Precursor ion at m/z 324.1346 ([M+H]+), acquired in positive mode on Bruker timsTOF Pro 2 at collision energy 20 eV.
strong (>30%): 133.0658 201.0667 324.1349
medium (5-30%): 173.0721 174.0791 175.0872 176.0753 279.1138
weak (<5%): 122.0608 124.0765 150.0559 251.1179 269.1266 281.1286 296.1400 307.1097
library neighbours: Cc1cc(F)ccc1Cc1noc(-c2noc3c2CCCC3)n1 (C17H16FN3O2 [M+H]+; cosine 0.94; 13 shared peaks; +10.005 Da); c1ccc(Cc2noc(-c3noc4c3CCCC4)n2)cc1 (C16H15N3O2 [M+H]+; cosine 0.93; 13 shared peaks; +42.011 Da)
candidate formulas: C18H17N3O3 (+1.0 ppm), C15H18FN3O4 (-2.5 ppm), C11H14FN9O2 (+5.8 ppm), C9H20F3N3O6 (-9.6 ppm); 44 CHNOPSFCl formulas within 10 ppm
formula: C18H17N3O3
smiles: c1cc2c(cc1Cc1noc(-c3noc4c3CCCC4)n1)CCO2
